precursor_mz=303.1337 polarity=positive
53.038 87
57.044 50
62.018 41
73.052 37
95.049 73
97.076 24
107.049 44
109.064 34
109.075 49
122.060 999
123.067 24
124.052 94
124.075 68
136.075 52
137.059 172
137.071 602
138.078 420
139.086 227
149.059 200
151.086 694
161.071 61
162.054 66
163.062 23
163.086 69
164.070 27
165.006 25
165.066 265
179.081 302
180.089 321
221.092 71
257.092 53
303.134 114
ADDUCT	[M+H]+
CANDIDATE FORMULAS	C16H18N2O4 (-0.8 ppm), C8H20ClFN6O3 (-1.7 ppm), C12H22F3O3P (+1.8 ppm), C11H19ClN6O2 (+2.1 ppm); 18 CHNOPSFCl formulas within 5 ppm
FORMULA	C16H18N2O4
RDBE	9
NAME	2-(4-methoxyphenoxy)-N'-[1-(5-methyl-2-furyl)ethylidene]acetohydrazide
SMILES	COc1ccc(OCC(=O)NN=C(C)c2ccc(C)o2)cc1
INSTRUMENT	Orbitrap ID-X
COLLISION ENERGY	NCE 30
